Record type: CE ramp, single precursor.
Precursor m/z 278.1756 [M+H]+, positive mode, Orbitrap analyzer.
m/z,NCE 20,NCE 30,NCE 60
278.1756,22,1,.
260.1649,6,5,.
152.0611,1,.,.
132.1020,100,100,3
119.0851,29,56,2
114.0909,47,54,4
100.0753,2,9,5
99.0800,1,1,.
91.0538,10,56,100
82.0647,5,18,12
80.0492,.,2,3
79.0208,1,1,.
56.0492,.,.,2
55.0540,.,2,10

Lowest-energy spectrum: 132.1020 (C6H14NO2+) on top. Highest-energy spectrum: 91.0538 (C7H7+) on top.
{"fragments": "132.1020 C6H14NO2+; 119.0851 C9H11+; 114.0909 C6H12NO+; 91.0538 C7H7+; 82.0647 C5H8N+", "formula": "C16H23NO3", "smiles": "c1ccccc1C(CC)C(=O)N1CC(OC)CC1CO"}
